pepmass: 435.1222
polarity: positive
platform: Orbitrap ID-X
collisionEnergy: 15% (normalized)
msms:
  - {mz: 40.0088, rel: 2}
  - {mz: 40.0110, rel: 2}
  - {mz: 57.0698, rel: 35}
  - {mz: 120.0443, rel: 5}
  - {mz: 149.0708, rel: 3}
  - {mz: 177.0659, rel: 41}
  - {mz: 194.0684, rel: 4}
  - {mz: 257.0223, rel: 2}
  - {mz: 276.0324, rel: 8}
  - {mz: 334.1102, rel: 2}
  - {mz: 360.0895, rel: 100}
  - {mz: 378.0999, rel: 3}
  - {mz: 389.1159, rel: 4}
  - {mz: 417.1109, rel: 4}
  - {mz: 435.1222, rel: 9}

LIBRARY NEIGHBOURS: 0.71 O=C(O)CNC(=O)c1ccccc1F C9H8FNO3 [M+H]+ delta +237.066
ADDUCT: [M+H]+
FORMULA: C20H22N2O7S
RDBE: 11
SMILES: CC(C)(C)C(=O)Oc1ccc(S(=O)(=O)Nc2ccccc2C(=O)NCC(=O)O)cc1
NAME: Sivelestat
